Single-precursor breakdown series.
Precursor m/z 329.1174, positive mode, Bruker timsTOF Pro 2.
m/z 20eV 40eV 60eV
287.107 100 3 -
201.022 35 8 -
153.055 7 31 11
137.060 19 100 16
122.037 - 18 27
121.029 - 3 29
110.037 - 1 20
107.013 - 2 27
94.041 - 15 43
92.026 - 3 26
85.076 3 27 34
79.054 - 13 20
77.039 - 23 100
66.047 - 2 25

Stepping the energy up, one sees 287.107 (C12H19N2O4S+) lose its lead to 77.039 (C6H5+).
Adduct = [M+H]+
Fragments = 287.107 C12H19N2O4S+; 201.022 C8H9O4S+; 137.060 C8H9O2+; 122.037 C7H6O2+; 121.029 C7H5O2+; 94.041 C6H6O+; 92.026 C6H4O+; 85.076 C4H9N2+
Formula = C14H20N2O5S
Smiles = COc1ccc(S(=O)(=O)N2CCN(C(C)=O)CC2)cc1OC
Name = 1-[4-(3,4-dimethoxybenzenesulfonyl)piperazin-1-yl]ethan-1-one
